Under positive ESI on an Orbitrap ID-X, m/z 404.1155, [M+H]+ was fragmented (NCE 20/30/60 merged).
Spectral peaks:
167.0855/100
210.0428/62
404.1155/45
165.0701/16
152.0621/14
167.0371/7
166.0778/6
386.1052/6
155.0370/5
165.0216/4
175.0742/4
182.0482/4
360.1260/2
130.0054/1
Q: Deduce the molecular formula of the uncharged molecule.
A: C23H18ClN3O2
Q: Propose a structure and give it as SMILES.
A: Cc1nc2ccc(Cl)cn2c(=O)c1NC(=O)C(c1ccccc1)c1ccccc1
